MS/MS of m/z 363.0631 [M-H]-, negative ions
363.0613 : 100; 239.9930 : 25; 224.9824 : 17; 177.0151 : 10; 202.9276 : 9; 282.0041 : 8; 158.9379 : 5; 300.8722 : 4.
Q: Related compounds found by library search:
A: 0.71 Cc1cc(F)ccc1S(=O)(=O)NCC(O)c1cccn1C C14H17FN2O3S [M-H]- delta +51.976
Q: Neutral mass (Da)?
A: 364.0705
Q: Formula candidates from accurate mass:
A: C14H15F3N2O4S (-0.2 ppm), C11H14ClFN6O5 (+1.5 ppm), C10H22FN2O5PS2 (+3.3 ppm), C18H21O2PS2 (-4.6 ppm); 77 CHNOPSFCl formulas within 5 ppm
Q: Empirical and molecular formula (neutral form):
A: C14H15F3N2O4S
Q: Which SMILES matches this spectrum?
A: Cn1cccc1C(O)CNS(=O)(=O)c1ccc(OC(F)(F)F)cc1
Q: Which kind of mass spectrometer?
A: Orbitrap ID-X
Q: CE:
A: 20% (normalized)
